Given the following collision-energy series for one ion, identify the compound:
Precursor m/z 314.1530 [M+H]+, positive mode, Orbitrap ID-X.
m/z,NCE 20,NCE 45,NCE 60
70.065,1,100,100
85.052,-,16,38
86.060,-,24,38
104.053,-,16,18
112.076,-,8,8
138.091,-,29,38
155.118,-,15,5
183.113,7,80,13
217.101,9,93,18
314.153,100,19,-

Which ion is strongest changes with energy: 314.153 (C14H24N3O3S+) at the low end, 70.065 (C4H8N+) at the high end.
{"fragments": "217.101 C9H17N2O2S+; 183.113 C9H15N2O2+; 155.118 C8H15N2O+; 138.091 C8H12NO+; 104.053 C4H10NS+; 86.060 C4H8NO+; 85.052 C4H7NO+; 70.065 C4H8N+", "formula": "C14H23N3O3S", "smiles": "O=C1NCCCC1N1CCOC(C(=O)N2CCSCC2)C1"}
